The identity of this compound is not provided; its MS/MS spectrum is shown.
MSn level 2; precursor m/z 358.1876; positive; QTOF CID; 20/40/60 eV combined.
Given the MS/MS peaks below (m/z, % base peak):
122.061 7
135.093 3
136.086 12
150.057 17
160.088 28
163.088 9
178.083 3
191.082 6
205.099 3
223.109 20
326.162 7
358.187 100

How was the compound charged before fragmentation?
[M+H]+
Propose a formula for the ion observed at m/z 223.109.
C11H15N2O3+
The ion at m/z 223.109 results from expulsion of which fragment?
C7H9N3
Give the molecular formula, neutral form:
C18H23N5O3
Deduced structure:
COC1CC(c2nc(C3CC3)n[nH]2)N(C(=O)c2noc3c2CCCC3)C1
